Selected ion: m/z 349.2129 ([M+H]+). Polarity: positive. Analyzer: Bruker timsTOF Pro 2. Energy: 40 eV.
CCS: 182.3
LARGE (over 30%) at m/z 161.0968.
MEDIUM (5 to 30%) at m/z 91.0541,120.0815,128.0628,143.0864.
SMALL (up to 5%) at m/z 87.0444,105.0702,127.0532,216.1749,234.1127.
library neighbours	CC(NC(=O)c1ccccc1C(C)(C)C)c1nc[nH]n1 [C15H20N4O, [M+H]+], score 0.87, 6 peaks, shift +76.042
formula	C19H28N2O4
precursor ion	C19H29N2O4+
fragments	161.0968 C11H13O+, 143.0864 C11H11+, 120.0815 C8H10N+
name	2-({[4-(2-tert-butylbenzoyl)morpholin-2-yl]methyl}(methyl)amino)acetic acid
smiles	CN(CC(=O)O)CC1CN(C(=O)c2ccccc2C(C)(C)C)CCO1
